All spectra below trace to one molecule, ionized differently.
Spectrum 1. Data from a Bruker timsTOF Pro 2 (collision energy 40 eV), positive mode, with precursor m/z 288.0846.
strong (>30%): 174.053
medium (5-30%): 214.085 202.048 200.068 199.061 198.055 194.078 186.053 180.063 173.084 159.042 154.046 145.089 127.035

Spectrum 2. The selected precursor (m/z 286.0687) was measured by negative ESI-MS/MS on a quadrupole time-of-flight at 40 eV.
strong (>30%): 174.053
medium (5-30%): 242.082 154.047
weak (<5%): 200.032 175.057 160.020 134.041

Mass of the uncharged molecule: 287.0773 from 288.0846 as [M+H]+; 287.0760 from 286.0687 as [M-H]-.
Give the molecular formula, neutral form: C13H12F3NO3. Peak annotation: from the [M-H]- precursor, 242.082 C12H11F3NO-; 174.053 C8H7F3N-; 154.047 C8H6F2N-; 134.041 C8H5FN-. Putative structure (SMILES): Cc1ccc(NC(=O)C2CC2C(=O)O)cc1C(F)(F)F. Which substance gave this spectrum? 2-{[4-methyl-3-(trifluoromethyl)phenyl]carbamoyl}cyclopropane-1-carboxylic acid.
